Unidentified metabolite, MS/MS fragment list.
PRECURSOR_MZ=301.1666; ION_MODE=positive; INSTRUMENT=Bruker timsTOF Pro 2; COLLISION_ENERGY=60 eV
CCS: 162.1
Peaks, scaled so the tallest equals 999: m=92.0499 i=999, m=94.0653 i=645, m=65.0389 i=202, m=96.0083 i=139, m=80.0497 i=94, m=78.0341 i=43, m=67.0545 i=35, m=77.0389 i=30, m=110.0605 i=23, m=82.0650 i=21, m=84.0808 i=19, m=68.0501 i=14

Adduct [M+H]+ -> M = 301.1666 - 1.0073 = 300.1593 Da
A 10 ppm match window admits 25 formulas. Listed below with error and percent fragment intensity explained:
C13H21FN4O3 -1.5 ppm, 100%
C16H20N4O2 +2.3 ppm, 100%
C14H25N2O3P -3.2 ppm, 100%
C15H25ClN2O2 -3.8 ppm, 100%
C9H17FN10O +7.5 ppm, 100%
Coverage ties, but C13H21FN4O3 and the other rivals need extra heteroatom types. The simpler C16H20N4O2 is right (+2.3 ppm; RDBE 9).
Reading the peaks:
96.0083 C4H2NO2+, loss of C12H19N3
94.0653 C6H8N+, loss of C10H13N3O2
92.0499 C6H6N+, loss of C10H15N3O2
80.0497 C5H6N+, loss of C11H15N3O2
78.0341 C5H4N+, loss of C11H17N3O2
67.0545 C5H7+, loss of C11H14N4O2
65.0389 C5H5+, loss of C11H16N4O2
Assigned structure CN(Cc1cccnc1)CC1CCN(C(=O)c2ccon2)C1; molecular formula C16H20N4O2.
